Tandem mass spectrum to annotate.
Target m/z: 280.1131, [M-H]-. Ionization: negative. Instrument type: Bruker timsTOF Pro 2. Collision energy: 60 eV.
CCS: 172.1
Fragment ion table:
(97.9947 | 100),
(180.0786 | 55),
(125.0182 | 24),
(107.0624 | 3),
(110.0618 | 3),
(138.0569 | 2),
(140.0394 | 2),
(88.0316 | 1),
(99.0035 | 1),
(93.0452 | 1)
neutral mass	281.1198
precursor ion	C13H18N3O2S-
fragments	125.0182 C5H5N2S-, 97.9947 C3H2N2S-
formula	C13H19N3O2S
rdbe	6
groups	amide; lactam; thiazole
name	(2S,4S)-4-methyl-6-oxo-N-[5-(propan-2-yl)-1,3-thiazol-2-yl]piperidine-2-carboxamide
smiles	CC1CC(=O)NC(C(=O)Nc2ncc(C(C)C)s2)C1
